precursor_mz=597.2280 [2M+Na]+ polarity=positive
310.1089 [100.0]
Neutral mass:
287.1191
What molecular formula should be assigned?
C13H21NO4S
Instrument:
Bruker timsTOF Pro 2
Which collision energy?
20 eV
CCS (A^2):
234.4
